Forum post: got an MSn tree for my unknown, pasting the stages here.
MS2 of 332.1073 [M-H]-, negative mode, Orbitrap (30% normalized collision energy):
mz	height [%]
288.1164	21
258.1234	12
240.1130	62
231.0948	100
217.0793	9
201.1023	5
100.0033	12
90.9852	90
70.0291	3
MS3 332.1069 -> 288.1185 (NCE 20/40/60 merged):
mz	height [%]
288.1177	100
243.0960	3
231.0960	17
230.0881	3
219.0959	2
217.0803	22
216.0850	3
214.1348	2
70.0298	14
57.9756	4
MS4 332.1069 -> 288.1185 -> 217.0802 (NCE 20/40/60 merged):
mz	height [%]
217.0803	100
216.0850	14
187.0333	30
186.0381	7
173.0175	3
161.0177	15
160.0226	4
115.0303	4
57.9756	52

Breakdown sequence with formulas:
C16H18N3O3S- -(CO2)-> C15H18N3OS- -(C3H5NO)-> C12H13N2S-
Q: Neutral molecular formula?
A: C16H19N3O3S
Q: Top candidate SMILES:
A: CCC1CCc2nc(SCC(=O)NCC(=O)O)c(C#N)cc2C1
